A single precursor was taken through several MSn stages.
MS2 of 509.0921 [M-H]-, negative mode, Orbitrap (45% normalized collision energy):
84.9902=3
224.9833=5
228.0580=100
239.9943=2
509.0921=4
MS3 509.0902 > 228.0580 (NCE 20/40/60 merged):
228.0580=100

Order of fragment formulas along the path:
C24H21ClF3N2O3S- -(C10H10F3NO3S)-> C14H11ClN-
{"formula": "C24H22ClF3N2O3S", "smiles": "O=S(=O)(NCCCN1c2ccccc2CCc2ccc(Cl)cc21)c1ccc(OC(F)(F)F)cc1", "name": "RTC-5"}
